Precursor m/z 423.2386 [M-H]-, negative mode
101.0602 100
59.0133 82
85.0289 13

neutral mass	424.2461
candidate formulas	C17H29FN10O2 (-0.1 ppm), C23H36O7 (-0.5 ppm), C20H36F3N2O2P (-1.8 ppm), C12H29F5N10O (+3.0 ppm); 35 CHNOPSFCl formulas within 5 ppm
formula	C23H36O7
class	Hydroxy acids and derivatives / Medium-chain hydroxy acids and derivatives
name	pravastatin
smiles	CCC(C)C(=O)OC1CC(O)C=C2C=CC(C)C(CCC(O)CC(O)CC(=O)O)C21
main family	Trichocomaceae
instrument	Orbitrap ID-X
collision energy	60% (normalized)
